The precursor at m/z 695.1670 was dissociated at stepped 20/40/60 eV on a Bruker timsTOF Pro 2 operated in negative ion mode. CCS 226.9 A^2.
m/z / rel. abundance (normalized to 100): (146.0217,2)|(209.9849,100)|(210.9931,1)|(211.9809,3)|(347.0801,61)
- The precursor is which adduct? [2M-H]-
- Formula: C13H15F3N4O2S
- Any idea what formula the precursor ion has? C26H29F6N8O4S2-
- Ring/double-bond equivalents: 7
